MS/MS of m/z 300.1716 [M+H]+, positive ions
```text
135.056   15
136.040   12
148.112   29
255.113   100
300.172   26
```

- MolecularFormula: C17H21N3O2
- Which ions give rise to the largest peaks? 255.113 C15H15N2O2+; 148.112 C10H14N+; 136.040 C7H6NO2+; 135.056 C7H7N2O+
- Losses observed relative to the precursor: C2H7N (dimethylamine or ethylamine) to 255.113
- Propose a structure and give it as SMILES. Cc1ccc(C(=O)NC(CN(C)C)c2ccccc2)c(=O)[nH]1
- Instrument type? Bruker timsTOF Pro 2
- Collision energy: 20 eV
- CCS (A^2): 172.0
